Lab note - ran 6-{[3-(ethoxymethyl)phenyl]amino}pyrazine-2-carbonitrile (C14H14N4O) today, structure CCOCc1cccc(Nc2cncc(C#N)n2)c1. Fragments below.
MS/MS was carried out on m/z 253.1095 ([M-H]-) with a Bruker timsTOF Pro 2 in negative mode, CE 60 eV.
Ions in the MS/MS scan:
mzs = [92.025,119.037,130.053,131.062,154.054,166.042,169.041,179.048,205.052,206.060]
intensities = [5,4,6,6,5,3,3,3,3,100]
label = ["C4H2N3-","C5H3N4-","","","C10H6N2-","C10H4N3-","","","C12H5N4-",""]
Ion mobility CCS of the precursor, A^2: 160.4
